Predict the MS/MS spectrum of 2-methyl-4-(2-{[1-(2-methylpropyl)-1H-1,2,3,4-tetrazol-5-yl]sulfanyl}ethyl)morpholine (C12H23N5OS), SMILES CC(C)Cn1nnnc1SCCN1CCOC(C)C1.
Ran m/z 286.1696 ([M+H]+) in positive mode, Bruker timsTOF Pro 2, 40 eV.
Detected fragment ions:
+++ (above 30% of base peak)	114.092 [C6H12NO+]; 128.108 [C7H14NO+]
++ (5-30%)	84.082 [C5H10N+]; 98.098 [C6H12N+]
+ (below 5%)	70.066 [C4H8N+]; 82.066 [C5H8N+]; 96.082 [C6H10N+]; 99.068; 100.076 [C5H10NO+]; 113.084 [C4H9N4+]; 160.080 [C7H14NOS+]
